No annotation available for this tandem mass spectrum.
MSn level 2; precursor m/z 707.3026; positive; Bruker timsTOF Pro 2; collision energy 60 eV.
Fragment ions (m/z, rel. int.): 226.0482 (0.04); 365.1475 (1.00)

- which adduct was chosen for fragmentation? [2M+Na]+
- What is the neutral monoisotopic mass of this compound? 342.1580
- Precursor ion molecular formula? C38H44N4NaO8+
- What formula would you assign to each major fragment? 365.1475 C19H22N2NaO4+; 226.0482 C11H9NNaO3+
- Annotation, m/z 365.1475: C19H22N2NaO4+
- Which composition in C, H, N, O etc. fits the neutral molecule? C19H22N2O4
- Double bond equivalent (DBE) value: 10
- Groups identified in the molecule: ester; amide; benzene ring
- Proposed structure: Cc1nc(C(=O)OCC(=O)NC2CCCCC2)c(-c2ccccc2)o1
